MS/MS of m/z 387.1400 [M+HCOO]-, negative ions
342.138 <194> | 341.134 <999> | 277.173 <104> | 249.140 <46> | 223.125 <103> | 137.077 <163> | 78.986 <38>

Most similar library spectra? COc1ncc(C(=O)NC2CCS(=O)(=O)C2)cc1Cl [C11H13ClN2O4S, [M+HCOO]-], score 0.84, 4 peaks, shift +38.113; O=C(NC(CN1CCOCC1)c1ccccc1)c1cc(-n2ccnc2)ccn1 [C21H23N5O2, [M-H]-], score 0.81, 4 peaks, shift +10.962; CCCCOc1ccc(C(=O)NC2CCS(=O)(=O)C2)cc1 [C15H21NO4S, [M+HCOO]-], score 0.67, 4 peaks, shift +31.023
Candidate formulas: C16H23FN2O3S (+1.3 ppm), C11H19ClN10O (-4.1 ppm), C11H21F3N6OS (-9.3 ppm), C20H23O3P (+9.7 ppm); 63 CHNOPSFCl formulas within 10 ppm
Formula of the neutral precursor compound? C16H23FN2O3S
Which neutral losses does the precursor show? CH2O2 (formic acid from the adduct) to 341.134
Canonical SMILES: C(CNC(=O)C(CC)c1ccc(F)cc1)N1CCS(=O)(=O)CC1
Instrument: Bruker timsTOF Pro 2
Energy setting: 20/40/60 eV combined
Collision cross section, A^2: 185.0
